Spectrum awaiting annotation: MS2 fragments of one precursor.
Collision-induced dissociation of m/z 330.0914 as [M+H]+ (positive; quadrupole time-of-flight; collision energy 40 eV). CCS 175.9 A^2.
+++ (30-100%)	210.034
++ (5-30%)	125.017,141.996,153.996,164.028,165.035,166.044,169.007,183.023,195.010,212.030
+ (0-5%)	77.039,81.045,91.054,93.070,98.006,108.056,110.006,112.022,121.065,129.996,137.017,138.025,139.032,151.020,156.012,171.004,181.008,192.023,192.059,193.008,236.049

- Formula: C16H15N3O3S
- Can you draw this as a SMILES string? Cn1cc(-c2ncc(C(=O)OCCOc3ccccc3)s2)cn1
- Identity: 2-phenoxyethyl 2-(1-methyl-1H-pyrazol-4-yl)-1,3-thiazole-5-carboxylate
